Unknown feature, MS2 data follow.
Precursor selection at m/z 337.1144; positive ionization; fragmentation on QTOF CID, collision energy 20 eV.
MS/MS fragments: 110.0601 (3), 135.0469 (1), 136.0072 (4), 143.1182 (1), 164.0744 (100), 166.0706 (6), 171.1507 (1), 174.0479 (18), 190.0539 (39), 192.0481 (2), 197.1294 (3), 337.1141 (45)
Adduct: [M+H]+
Neutral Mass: 336.1068
Fragments: 190.0539 C7H12NO3S+, 174.0479 C6H6F2N3O+, 164.0744 C6H14NO2S+, 136.0072 C3H6NO3S+, 110.0601 C6H8NO+
Formula: C12H18F2N4O3S
Rdbe: 5
Smiles: CC1CN(C(=O)Nc2cnn(CC(F)F)c2)CCS(=O)(=O)C1
